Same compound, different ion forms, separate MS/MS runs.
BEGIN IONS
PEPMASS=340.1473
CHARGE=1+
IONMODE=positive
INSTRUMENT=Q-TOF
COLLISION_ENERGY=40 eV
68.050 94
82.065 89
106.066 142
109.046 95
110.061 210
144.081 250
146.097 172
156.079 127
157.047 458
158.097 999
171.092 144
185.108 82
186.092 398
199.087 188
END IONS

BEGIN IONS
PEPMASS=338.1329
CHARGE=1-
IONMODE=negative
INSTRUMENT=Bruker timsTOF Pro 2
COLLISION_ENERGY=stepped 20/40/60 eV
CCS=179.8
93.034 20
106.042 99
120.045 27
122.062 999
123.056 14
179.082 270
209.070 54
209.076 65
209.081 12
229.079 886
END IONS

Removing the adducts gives 339.1400 from 340.1473 as [M+H]+; 339.1402 from 338.1329 as [M-H]-.
Write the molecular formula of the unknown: C16H19F2N3O3
Write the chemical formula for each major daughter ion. from the [M+H]+ precursor, 157.047 C8H7F2O+; 106.066 C7H8N+; 82.065 C5H8N+; 68.050 C4H6N+
Which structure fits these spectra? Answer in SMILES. Cc1noc(C)c1CN(C)C(=O)NCc1cccc(OC(F)F)c1
Can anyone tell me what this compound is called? 1-{[3-(difluoromethoxy)phenyl]methyl}-3-[(3,5-dimethyl-1,2-oxazol-4-yl)methyl]-3-methylurea
